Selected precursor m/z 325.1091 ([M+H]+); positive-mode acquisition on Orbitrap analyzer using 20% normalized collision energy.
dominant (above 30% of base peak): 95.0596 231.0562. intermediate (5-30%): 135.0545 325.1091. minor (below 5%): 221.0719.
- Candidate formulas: C17H21FOS2 (+0.1 ppm), C17H13FN4O2 (-1.3 ppm), C7H19F3N6OS2 (+1.4 ppm), C12H13F5N4O (+2.7 ppm), C10H10F2N10O (+3.4 ppm); 36 CHNOPSFCl formulas within 5 ppm
- Formula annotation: C17H13FN4O2
- What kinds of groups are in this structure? amide, benzene ring, pyridine, pyrimidine, aryl fluoride
- Report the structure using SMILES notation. O=C(Cn1cnc(-c2ccc(F)cc2)cc1=O)Nc1ccccn1
